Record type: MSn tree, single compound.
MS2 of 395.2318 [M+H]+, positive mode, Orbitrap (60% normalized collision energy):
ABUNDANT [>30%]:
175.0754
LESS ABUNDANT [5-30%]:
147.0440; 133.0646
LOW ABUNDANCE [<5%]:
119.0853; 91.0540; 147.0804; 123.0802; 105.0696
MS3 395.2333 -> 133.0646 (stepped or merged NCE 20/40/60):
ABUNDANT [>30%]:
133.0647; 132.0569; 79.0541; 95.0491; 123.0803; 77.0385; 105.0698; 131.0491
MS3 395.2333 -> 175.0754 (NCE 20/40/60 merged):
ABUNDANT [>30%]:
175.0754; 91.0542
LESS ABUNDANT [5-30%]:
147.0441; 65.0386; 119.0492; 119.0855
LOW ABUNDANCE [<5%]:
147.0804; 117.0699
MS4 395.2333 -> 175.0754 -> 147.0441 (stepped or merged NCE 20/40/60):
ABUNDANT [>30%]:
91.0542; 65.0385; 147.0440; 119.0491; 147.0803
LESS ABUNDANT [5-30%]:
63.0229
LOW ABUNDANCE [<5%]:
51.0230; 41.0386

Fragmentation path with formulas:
C24H31N2O3+ -(C15H22N2O2)-> C9H9O+
C24H31N2O3+ -(C13H20N2O)-> C11H11O2+ -(C2H4)-> C9H7O2+
1. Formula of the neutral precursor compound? C24H30N2O3
2. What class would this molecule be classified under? 1-benzopyrans
3. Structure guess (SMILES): Cc1cc(C)cc(C(=O)N(NC(=O)c2ccc3c(c2C)CCCO3)C(C)(C)C)c1
4. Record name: chromafenozide
